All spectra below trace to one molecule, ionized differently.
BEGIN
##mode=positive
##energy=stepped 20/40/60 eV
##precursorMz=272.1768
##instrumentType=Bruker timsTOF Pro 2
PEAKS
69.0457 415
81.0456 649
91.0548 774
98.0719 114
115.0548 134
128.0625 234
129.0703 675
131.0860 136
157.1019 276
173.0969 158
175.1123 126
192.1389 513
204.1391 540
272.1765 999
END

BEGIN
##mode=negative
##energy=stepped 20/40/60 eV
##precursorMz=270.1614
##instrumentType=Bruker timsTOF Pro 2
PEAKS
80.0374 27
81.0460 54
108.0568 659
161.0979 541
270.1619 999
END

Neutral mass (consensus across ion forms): 271.1695 from 272.1768 as [M+H]+, 271.1687 from 270.1614 as [M-H]-
formula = C16H21N3O
fragments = from the [M-H]- precursor, 161.0979 C11H13O-; 108.0568 C5H6N3-; 81.0460 C4H5N2-
smiles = c1ccccc1C1(CNCc2ncc[nH]2)CCOCC1
name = [(1H-imidazol-2-yl)methyl][(4-phenyloxan-4-yl)methyl]amine
